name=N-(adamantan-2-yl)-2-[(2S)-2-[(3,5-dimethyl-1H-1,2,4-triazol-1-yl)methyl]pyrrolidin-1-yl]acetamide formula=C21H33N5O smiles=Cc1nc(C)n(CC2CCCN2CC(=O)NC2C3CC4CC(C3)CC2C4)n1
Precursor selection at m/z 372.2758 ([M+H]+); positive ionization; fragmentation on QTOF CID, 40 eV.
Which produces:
strong (>30%): 135.117 [C10H15+] 275.212 [C17H27N2O+]
medium (5-30%): 96.081 [C6H10N+] 112.076 [C6H10NO+] 124.076 [C7H10NO+] 193.145 [C10H17N4+] 245.202 [C16H25N2+]
weak (<5%): 79.055 [C6H7+] 93.070 [C7H9+] 107.086 [C8H11+] 139.087 [C7H11N2O+] 372.277 [C21H34N5O+]
